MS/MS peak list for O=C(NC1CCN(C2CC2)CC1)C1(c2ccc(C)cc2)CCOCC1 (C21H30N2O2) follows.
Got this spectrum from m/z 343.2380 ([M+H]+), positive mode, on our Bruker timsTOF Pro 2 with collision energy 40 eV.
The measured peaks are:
105.0702   0.86 C8H9+,
117.0704   0.46 C9H9+,
119.0860   0.68 C9H11+,
124.1127   0.58 C8H14N+,
131.0858   0.52 C10H11+,
142.0784   0.12 C11H10+,
145.1017   0.91 C11H13+,
147.0810   0.21 C10H11O+,
147.1175   0.10 C11H15+,
157.1017   0.47 C12H13+,
175.1126   1.00 C12H15O+,
343.2388   0.17 C21H31N2O2+
CCS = 187.0
